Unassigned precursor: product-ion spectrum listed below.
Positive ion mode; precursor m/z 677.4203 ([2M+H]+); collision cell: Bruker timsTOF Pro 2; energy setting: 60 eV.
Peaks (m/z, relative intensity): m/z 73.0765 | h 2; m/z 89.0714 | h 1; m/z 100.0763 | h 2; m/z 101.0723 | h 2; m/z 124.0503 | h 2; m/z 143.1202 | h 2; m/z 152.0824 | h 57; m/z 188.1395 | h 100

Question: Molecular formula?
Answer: C15H26N6O3
Question: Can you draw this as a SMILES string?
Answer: C1C(CN(C)CC(N)=O)OCCN1C(=O)Nc1cc(CC)nn1C
